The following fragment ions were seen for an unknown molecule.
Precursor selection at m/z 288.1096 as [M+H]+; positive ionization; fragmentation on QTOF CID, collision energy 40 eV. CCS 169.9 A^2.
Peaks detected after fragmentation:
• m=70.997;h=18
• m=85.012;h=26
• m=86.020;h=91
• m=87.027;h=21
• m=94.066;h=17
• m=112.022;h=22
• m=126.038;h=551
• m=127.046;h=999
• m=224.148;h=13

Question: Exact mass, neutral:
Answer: 287.1014
Question: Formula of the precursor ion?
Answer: C13H22NO2S2+
Question: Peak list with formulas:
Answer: 127.046 C6H9NS+, 126.038 C6H8NS+, 86.020 C4H6S+
Question: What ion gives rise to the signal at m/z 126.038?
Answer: C6H8NS+
Question: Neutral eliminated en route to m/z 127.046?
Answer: C7H13O2S
Question: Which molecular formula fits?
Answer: C13H21NO2S2
Question: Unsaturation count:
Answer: 4
Question: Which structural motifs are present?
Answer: sulfone; thiazole
Question: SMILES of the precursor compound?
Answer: Cc1nc(CS(=O)(=O)CC2CCCCC2)sc1C
